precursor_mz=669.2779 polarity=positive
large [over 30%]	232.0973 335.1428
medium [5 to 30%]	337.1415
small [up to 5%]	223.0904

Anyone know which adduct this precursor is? [2M+H]+
What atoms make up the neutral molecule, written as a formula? C17H22N2O3S
Major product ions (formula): 232.0973 C13H14NO3+
Putative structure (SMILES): O=C(Nc1cccc(C(=O)N2CCSCC2)c1)C1CCOCC1
Library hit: N-[3-(thiomorpholine-4-carbonyl)phenyl]oxane-4-carboxamide
Instrument: Bruker timsTOF Pro 2
CE: 20/40/60 eV combined
CCS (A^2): 249.6
